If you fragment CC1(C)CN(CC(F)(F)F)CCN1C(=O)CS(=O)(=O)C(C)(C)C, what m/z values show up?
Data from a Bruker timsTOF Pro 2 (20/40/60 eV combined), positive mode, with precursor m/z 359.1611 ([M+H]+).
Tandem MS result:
peak 85.0528 / 21.4 <C4H7NO+>; peak 86.0606 / 90.9 <C4H8NO+>;
peak 126.0527 / 2.2 <C4H7F3N+>; peak 150.0223 / 41.0 <C4H8NO3S+>;
peak 154.0843 / 16.4 <C6H11F3N+>; peak 168.0636 / 3.1;
peak 180.0998 / 16.5 <C8H13F3N+>; peak 197.1264 / 75.3 <C8H16F3N2+>;
peak 206.0851 / 45.7 <C8H16NO3S+>; peak 239.1368 / 9.0 <C10H18F3N2O+>;
peak 359.1619 / 100.0 <C14H26F3N2O3S+>
CCS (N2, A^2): 170.7
